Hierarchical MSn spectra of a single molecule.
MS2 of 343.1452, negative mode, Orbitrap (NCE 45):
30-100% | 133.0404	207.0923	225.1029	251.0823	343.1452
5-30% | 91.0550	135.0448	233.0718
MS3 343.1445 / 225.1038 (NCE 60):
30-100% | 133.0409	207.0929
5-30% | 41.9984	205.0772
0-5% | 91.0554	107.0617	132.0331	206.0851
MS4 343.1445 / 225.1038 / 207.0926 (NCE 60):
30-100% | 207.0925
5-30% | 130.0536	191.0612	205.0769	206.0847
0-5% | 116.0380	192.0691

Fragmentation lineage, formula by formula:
C22H19N2O2-, minus C8H6O gives C14H13N2O-, minus H2O gives C14H11N2-
Which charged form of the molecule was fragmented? [M-H]-
MolecularFormula: C22H20N2O2
Tentative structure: Cc1ccccc1C(=O)Nc1ccccc1NC(=O)c1ccccc1C
Proper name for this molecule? 2-methyl-N-{2-[(2-methylbenzoyl)amino]phenyl}benzamide
